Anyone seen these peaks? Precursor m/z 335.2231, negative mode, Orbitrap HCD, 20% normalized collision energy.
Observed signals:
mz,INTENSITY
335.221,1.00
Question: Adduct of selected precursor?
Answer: [M-H]-
Question: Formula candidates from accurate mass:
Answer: C20H32O4 (+0.9 ppm), C13H32N6O2S (-1.1 ppm), C18H34F2OS (+1.6 ppm); 9 CHNOPSFCl formulas within 5 ppm
Question: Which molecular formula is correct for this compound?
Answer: C20H32O4
